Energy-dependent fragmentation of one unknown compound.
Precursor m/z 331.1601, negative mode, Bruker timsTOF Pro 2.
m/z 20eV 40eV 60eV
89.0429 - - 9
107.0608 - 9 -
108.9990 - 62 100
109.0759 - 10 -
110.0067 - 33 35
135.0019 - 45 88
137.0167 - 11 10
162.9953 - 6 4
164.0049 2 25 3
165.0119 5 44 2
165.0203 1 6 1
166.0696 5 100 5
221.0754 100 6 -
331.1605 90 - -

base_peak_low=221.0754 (C11H13N2OS-); base_peak_high=108.9990 (C5H3NS-)
{"adduct": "[M-H]-", "fragments": "221.0754 C11H13N2OS-, 166.0696 C9H12NS-, 165.0119 C7H5N2OS-, 164.0049 C7H4N2OS-, 137.0167 C6H5N2S-, 135.0019 C6H3N2S-, 110.0067 C5H4NS-, 109.0759 C6H9N2-", "formula": "C17H24N4OS", "smiles": "CC(C)(C)Sc1cc(CNC(=O)N2CCC(C#N)CC2)ccn1"}
